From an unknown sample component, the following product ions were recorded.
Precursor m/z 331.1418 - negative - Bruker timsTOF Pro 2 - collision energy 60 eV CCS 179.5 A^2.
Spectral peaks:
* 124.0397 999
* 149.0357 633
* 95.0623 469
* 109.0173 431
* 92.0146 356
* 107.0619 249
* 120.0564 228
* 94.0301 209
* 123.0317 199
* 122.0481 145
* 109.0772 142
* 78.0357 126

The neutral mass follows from [M-H]- as 331.1418 + 1.0073 = 332.1491 Da.
Accurate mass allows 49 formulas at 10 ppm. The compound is C16H20N4O4 (+1.9 ppm, 9 rings plus double bonds).
My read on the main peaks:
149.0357 C7H5N2O2-, loss of C9H14N2O2
124.0397 C6H6NO2-, loss of C10H13N3O2
107.0619 C6H7N2-, loss of C10H12N2O4
95.0623 C5H7N2-, loss of C11H12N2O4
92.0146 C5H2NO-, loss of C11H17N3O3
Substructure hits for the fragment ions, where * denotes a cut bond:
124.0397 *c1ccc(C(=O)OC)[nH]1
107.0619 *C(*)c1c(C)n[nH]c1C
95.0623 *c1c(C)n[nH]c1C
Solution: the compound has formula C16H20N4O4 and SMILES COC(=O)c1ccc(C(=O)N2CCOCC2c2c(C)n[nH]c2C)[nH]1.
Exact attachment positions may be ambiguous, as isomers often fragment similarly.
